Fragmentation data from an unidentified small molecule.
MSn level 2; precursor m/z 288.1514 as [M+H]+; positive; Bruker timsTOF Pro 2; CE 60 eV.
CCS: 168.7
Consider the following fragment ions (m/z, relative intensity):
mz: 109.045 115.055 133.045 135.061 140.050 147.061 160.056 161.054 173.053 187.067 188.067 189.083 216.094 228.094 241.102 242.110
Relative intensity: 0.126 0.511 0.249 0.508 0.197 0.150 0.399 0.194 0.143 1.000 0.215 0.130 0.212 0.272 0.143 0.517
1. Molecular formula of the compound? C16H18FN3O
2. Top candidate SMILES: Cc1cccc(-c2cnc(N3CCCC(O)C3)nc2)c1F
